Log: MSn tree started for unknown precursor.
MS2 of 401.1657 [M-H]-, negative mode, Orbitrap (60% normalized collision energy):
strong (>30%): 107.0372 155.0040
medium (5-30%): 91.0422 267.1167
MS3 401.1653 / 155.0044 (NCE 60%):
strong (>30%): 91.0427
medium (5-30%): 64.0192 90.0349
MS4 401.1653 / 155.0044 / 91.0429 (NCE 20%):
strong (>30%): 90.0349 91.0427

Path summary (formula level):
C20H25N4O3S-, minus C14H20N3O gives C6H5NO2S-, minus O2S gives C6H5N-
Q: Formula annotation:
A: C20H26N4O3S
Q: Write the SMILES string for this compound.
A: N(Cc1cccnc1)C(=O)Nc1ccc(S(=O)(=O)N2CC(C)CC(C)C2)cc1
